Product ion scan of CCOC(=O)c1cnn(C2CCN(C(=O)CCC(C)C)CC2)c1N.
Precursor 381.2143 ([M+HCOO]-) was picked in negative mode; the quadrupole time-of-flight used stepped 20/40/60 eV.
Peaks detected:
108.020:313[C4H2N3O-] 114.092:31[C6H12NO-] 154.063:697[C6H8N3O2-] 220.106:55 237.135:67[C11H17N4O2-] 335.208:999[C17H27N4O3-]
